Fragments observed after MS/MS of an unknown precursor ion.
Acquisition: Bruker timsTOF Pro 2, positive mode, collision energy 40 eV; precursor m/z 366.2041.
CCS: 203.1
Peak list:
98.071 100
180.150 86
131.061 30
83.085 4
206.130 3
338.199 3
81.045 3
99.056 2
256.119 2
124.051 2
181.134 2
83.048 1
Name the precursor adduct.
[M+H]+
What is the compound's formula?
C19H23N7O
Best-matching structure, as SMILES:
n1(C)nc(C2CCCCC2)cc1NC(=O)Cc1ccc(-n2cnnn2)cc1
